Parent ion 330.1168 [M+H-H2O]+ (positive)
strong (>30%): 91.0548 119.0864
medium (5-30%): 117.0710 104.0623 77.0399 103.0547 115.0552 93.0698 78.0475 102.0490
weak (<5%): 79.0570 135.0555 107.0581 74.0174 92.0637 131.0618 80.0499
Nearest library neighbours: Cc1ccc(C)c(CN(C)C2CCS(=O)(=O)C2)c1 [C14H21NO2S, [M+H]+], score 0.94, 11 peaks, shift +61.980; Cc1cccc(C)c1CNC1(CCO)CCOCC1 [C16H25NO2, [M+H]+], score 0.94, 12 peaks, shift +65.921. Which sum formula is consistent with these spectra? C18H21NO4S. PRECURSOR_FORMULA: C18H20NO3S+. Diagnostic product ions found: 91.0548 = benzyl/tropylium; 77.0399 = phenyl. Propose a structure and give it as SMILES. Cc1cc(C)c(S(=O)(=O)NCc2ccccc2CC(=O)O)c(C)c1. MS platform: Bruker timsTOF Pro 2. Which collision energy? 60 eV. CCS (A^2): 178.2.
